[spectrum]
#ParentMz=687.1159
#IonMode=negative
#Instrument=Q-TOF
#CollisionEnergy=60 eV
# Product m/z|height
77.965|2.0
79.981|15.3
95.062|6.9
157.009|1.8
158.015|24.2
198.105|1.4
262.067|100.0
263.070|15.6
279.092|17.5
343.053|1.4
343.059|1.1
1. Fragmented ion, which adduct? [2M-H]-
2. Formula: C12H16N4O4S2
3. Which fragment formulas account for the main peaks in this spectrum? 95.062 C5H7N2-; 79.981 H2NO2S-
4. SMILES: Cc1n[nH]c(C)c1S(=O)(=O)Nc1ccc(CS(N)(=O)=O)cc1
